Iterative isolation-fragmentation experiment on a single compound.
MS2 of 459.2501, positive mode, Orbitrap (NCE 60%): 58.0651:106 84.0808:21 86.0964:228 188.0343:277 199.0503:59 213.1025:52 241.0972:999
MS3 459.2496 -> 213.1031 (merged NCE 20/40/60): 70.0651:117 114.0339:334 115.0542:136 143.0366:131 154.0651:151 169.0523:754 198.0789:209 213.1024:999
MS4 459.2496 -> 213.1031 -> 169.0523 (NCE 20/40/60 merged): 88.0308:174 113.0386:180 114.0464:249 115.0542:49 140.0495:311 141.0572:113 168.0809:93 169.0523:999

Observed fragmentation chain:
C26H31N6O2+ -(C13H18N4O)-> C13H13N2O+ -(C2H6N)-> C11H7NO+
The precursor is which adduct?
[M+H]+
Formula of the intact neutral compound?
C26H30N6O2
Canonical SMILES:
CC1CCNC(=O)c2cc3ccc(C(=O)Nc4nc5ccccc5n4CCCN(C)C)cc3n21
